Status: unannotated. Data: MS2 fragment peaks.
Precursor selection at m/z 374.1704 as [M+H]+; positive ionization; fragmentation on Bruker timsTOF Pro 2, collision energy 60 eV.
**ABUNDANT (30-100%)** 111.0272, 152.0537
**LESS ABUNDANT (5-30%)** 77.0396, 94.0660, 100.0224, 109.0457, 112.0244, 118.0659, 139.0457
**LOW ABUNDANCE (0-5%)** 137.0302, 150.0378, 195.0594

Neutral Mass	373.1624
Precursor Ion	C20H25FN3OS+
Fragments	195.0594 C9H11N2OS+; 109.0457 C7H6F+
Diagnostic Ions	109.0457 = fluorobenzyl
Formula	C20H24FN3OS
Rdbe	10
Groups	urea; benzene ring; pyrrolidine; thiazole; aryl fluoride
Smiles	Cc1nc(C2CCCN2C(=O)NCC2(c3ccc(F)cc3)CCC2)cs1
